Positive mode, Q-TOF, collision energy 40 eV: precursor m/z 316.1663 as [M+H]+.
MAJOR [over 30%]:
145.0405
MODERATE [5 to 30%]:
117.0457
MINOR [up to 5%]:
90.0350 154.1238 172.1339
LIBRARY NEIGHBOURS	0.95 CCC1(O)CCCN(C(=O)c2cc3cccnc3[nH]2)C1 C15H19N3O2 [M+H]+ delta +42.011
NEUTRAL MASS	315.1583
FORMULA	C17H21N3O3
GROUPS	amide; alcohol; pyridine; piperidine
SMILES	O=C(c1cc2cccnc2[nH]1)N1CC(O)CC2(CCOCC2)C1
